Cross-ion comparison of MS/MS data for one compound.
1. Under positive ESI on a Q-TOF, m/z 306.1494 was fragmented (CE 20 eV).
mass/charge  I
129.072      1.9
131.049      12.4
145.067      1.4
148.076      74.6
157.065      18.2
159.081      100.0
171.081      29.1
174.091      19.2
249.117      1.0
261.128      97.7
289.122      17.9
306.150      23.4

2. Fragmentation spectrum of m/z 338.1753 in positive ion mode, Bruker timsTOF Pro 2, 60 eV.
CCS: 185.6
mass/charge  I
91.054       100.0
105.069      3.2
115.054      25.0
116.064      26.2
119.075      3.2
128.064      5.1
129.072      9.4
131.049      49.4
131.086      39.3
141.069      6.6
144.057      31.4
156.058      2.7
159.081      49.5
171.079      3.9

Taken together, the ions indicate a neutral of 337.1683 from 306.1494 as [M+H-CH3OH]+; 337.1680 from 338.1753 as [M+H]+.
Q: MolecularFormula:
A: C21H23NO3
Q: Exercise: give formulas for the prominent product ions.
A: from the [M+H-CH3OH]+ precursor, 289.122 C20H17O2+, 174.091 C11H12NO+, 159.081 C11H11O+, 157.065 C11H9O+, 148.076 C9H10NO+
Q: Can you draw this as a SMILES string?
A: COCc1cccc(CC(=O)NC(C)c2oc3ccccc3c2C)c1
